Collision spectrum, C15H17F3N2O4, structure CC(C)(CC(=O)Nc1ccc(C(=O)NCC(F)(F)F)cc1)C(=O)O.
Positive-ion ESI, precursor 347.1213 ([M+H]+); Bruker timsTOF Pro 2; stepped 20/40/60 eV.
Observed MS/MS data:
329.111   100 = C15H16F3N2O3+
189.064   71 = C8H8F3N2+
245.054   58 = C10H8F3N2O2+
219.074   55 = C9H10F3N2O+
301.116   44 = C14H16F3N2O2+
176.108   26
103.018   25 = C7H3O+
259.106   25 = C12H14F3N2O+
217.059   24 = C9H8F3N2O+
120.045   21 = C7H6NO+
106.010   10 = C3H2F2NO+
75.023   10 = C6H3+
174.053   10 = C8H7F3N+
146.025   10
134.097   9
94.065   9 = C6H8N+
169.058   7 = C8H7F2N2+
92.050   7 = C6H6N+
347.121   6 = C15H18F3N2O4+
202.048   5 = C9H7F3NO+
Ion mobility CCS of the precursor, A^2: 186.2
